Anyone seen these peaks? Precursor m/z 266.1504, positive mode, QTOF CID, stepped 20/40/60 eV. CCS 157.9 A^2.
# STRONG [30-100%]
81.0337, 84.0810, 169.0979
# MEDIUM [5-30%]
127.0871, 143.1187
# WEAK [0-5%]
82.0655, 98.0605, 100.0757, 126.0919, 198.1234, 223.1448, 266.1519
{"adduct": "[M+H]+", "neutral_mass": "265.1426", "candidate_formulas": "C13H19N3O3 (+1.8 ppm), C7H20N7O2P (+5.7 ppm), C13H22ClF2N (+8.4 ppm); 10 CHNOPSFCl formulas within 10 ppm", "formula": "C13H19N3O3", "fragments": "169.0979 C8H13N2O2+, 143.1187 C7H15N2O+, 127.0871 C6H11N2O+, 126.0919 C7H12NO+, 84.0810 C5H10N+, 81.0337 C5H5O+", "smiles": "CC(=O)NC1CCCN(C(=O)NCc2ccco2)C1"}
